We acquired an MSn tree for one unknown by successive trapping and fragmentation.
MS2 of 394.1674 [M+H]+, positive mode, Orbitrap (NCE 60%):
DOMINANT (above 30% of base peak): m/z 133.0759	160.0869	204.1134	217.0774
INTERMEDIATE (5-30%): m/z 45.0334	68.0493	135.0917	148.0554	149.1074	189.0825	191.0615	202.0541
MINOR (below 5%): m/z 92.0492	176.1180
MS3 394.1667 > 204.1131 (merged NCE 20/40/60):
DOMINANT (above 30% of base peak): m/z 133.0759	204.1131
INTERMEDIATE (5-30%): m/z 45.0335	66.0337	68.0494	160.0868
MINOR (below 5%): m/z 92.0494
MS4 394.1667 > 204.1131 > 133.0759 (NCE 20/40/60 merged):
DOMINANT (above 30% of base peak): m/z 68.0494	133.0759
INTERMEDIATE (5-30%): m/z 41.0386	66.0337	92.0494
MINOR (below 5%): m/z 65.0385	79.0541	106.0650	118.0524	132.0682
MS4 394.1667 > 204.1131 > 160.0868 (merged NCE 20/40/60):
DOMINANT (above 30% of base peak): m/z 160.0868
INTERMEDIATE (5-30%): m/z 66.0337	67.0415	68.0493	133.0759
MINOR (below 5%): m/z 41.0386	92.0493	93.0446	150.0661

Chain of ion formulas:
C21H21FN5O2+ -(C10H7FN2O)-> C11H14N3O+ -(C3H5NO)-> C8H9N2+
C21H21FN5O2+ -(C10H7FN2O)-> C11H14N3O+ -(C2H4O)-> C9H10N3+
FORMULA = C21H20FN5O2
SMILES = C1CC1c1nc(C)cc(C(=O)NCCn2nc(-c3ccc(F)cc3)ccc2=O)n1
